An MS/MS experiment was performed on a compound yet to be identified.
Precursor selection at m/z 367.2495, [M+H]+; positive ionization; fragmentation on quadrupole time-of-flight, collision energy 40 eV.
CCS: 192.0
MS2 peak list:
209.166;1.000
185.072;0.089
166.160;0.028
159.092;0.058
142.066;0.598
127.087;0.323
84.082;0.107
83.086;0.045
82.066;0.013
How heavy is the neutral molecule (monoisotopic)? 366.2420. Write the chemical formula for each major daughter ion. 209.166 C12H21N2O+; 142.066 C10H8N+; 127.087 C6H11N2O+. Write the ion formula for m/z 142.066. C10H8N+. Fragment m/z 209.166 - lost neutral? C10H10N2. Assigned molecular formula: C22H30N4O. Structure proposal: O=C(NCc1cccc2cccnc12)NC1CCN(C2CCCCC2)CC1. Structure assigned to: 1-(1-cyclohexylpiperidin-4-yl)-3-[(quinolin-8-yl)methyl]urea.
